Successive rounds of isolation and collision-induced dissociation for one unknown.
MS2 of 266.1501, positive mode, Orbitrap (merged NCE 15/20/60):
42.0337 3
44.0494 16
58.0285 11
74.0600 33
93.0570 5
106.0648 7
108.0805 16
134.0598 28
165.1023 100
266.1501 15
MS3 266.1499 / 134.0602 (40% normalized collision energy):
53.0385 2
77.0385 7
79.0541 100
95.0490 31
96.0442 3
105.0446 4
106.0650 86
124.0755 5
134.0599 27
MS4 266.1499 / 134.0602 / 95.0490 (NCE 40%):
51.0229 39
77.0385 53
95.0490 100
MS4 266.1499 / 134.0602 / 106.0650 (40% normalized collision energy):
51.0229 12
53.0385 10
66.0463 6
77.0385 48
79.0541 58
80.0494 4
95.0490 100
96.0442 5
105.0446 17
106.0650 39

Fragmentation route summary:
C13H20N3O3+, minus C5H12N2O2 gives C8H8NO+, minus C2HN gives C6H7O+
C13H20N3O3+, minus C5H12N2O2 gives C8H8NO+, minus CO gives C7H8N+
ADDUCT	[M+H]+
FORMULA	C13H19N3O3
SMILES	CNC(=O)c1ccc(NC(=O)C(N)COC)c(C)c1
